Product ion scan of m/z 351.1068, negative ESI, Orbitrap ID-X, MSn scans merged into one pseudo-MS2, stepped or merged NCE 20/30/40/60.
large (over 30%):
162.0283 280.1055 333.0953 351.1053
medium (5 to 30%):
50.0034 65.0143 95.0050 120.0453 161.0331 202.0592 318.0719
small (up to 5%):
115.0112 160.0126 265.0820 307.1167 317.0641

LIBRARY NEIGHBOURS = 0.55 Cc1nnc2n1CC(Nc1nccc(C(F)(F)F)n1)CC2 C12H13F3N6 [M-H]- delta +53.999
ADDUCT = [M-H]-
FORMULA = C16H15F3N4O2
FRAGMENTS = 333.0953 C16H12F3N4O-, 280.1055 C14H13F3N3-, 162.0283 C5H3F3N3-
SMILES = CC1(C)c2cccc(C(=O)NO)c2CN1c1cnc(C(F)(F)F)cn1
